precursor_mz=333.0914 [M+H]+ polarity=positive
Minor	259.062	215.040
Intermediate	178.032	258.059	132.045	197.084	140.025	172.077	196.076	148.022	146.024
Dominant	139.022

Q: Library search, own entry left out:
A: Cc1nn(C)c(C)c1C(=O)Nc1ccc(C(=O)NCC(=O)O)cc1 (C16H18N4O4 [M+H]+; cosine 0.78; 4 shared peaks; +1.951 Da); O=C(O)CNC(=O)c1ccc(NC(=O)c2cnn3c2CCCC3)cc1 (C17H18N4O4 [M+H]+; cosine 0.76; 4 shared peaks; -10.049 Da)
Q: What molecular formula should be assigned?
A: C16H16N2O4S
Q: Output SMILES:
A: Cc1cc(C(=O)Nc2cccc(C(=O)NCC(=O)O)c2)sc1C
Q: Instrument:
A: Bruker timsTOF Pro 2
Q: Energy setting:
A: 40 eV
Q: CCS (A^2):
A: 188.2
